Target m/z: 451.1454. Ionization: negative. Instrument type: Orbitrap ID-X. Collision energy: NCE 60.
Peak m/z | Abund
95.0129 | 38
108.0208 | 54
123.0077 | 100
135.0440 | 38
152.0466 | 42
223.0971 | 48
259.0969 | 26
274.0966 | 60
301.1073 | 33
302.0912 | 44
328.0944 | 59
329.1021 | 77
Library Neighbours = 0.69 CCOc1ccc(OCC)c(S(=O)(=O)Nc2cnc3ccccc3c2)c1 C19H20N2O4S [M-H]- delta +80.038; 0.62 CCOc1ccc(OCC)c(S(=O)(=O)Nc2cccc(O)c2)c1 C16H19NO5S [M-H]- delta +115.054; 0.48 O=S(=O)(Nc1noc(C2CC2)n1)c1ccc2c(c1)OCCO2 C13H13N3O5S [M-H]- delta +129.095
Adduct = [M-H]-
Formula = C23H24N4O4S
Class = Imidazoles
Smiles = CCOc1ccc(S(=O)(=O)Nc2ccc(-c3cn4ccc(C)nc4n3)cc2)c(OCC)c1
